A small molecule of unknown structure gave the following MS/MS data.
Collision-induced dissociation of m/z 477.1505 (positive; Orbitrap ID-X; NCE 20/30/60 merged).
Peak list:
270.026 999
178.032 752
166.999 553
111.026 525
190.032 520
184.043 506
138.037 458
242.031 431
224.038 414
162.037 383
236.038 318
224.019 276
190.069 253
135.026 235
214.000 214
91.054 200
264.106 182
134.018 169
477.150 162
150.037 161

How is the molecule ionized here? [M+H]+
Neutral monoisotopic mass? 476.1440
Composition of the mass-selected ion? C23H29N2O5S2+
MS2 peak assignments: 270.026 C11H12NO3S2+, 190.032 C10H8NOS+, 178.032 C9H8NOS+, 166.999 C8H7S2+, 111.026 C6H7S+
What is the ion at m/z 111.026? C6H7S+
The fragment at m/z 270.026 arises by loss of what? C12H17NO2
Empirical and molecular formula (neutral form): C23H28N2O5S2
Can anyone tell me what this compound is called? Temocapril
Any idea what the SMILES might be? CCOC(=O)C(CCc1ccccc1)NC1CSC(c2cccs2)CN(CC(=O)O)C1=O
